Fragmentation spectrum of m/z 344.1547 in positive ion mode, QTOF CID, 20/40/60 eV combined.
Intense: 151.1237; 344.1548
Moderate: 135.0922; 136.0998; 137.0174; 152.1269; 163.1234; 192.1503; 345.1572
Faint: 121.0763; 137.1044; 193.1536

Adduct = [M+H]+
Formula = C17H21N5OS
Smiles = C(c1nc(-c2ccsc2)no1)N1CCc2c(nc(C(C)C)n2C)C1
